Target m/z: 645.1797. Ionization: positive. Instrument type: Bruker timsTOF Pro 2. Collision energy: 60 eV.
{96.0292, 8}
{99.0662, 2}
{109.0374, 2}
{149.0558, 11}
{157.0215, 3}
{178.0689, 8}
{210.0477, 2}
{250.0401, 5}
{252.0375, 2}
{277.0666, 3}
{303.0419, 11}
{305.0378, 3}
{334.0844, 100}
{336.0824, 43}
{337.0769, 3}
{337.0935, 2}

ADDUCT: [2M+Na]+
FORMULA: C13H15ClFN5O
SMILES: CNC(=O)NCc1cn(C(C)c2cccc(Cl)c2F)nn1
